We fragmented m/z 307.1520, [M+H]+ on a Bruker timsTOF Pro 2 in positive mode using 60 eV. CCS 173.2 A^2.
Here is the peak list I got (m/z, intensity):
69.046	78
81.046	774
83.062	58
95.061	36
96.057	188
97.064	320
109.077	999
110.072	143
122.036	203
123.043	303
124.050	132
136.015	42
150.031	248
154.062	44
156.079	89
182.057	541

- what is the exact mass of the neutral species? 306.1440
- Ion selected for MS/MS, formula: C13H19N6O3+
- Peak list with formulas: 182.057 C7H8N3O3+; 109.077 C6H9N2+; 81.046 C4H5N2+
- Fragment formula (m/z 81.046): C4H5N2+
- The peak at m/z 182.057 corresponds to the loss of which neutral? C6H11N3
- Give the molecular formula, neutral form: C13H18N6O3
- Equivalents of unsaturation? 8
- Functional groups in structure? ester, methoxy, urea, pyrazole
- Structural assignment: COC(=O)c1cc(NC(=O)NCCCn2cccn2)nn1C
- Give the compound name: methyl 1-methyl-3-({[3-(1H-pyrazol-1-yl)propyl]carbamoyl}amino)-1H-pyrazole-5-carboxylate
